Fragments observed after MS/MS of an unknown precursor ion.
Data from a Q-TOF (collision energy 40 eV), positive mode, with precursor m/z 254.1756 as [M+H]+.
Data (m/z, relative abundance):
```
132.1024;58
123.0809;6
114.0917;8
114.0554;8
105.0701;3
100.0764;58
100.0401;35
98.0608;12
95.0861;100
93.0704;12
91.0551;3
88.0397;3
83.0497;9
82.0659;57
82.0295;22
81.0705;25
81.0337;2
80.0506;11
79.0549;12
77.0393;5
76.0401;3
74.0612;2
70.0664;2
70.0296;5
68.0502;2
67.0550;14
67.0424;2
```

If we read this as [M+H]+, the neutral should be 254.1756 - 1.0073 = 253.1683 Da.
8 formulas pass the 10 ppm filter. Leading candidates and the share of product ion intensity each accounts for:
C14H23NO3 +2.1 ppm, 95%
C12H20FN5 -7.7 ppm, 49%
C7H20FN7O2 +8.2 ppm, 31%
For C14H23NO3, m/z 132.1024 corresponds to C6H14NO2+; C12H20FN5 offers no such fragment.
Formula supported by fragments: C14H23NO3, +2.1 ppm, RDBE 4.
Breaking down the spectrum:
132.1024 C6H14NO2+, loss of C8H10O
100.0764 C5H10NO+, loss of C9H14O2
100.0401 C4H6NO2+, loss of C10H18O
95.0861 C7H11+, loss of C7H13NO3
82.0659 C5H8N+, loss of C9H16O3
82.0295 C4H4NO+, loss of C10H20O2
81.0705 C6H9+, loss of C8H15NO3
Substructure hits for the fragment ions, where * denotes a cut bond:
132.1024 *N1CC(OC)CC1CO
95.0861 *CC1=CCCCC1
81.0705 *C1=CCCCC1
The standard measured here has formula C14H23NO3 and structure COC1CC(CO)N(C(=O)CC2=CCCCC2)C1.
